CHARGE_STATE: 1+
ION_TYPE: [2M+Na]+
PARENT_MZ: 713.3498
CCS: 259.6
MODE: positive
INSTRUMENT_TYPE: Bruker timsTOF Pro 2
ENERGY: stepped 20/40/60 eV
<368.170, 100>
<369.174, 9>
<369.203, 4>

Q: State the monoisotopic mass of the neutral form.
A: 345.1801
Q: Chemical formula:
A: C17H23N5O3
Q: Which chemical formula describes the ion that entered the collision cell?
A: C34H46N10NaO6+
Q: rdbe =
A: 9
